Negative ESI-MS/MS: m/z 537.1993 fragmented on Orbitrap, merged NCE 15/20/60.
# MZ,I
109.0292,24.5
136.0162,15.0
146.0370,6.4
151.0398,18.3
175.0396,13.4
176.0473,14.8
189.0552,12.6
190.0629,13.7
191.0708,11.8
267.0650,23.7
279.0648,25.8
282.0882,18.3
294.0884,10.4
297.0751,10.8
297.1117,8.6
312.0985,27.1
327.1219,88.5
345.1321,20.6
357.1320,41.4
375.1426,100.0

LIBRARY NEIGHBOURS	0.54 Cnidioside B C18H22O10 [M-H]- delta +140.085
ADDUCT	[M-H]-
FORMULA	C26H34O12
NEUTRAL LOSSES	C6H10O5 (an anhydrohexose) to 375.1426; C6H12O6 (a hexose) to 357.1320
CLASS	Lignan glycosides
GROUPS	phenol; alcohol; methoxy; glycoside; benzene ring
SMILES	COc1cc(C(O)C2COC(c3ccc(OC4OC(CO)C(O)C(O)C4O)c(OC)c3)C2CO)ccc1O
NAME	challenge-125
REPORTED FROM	Saussurea laniceps
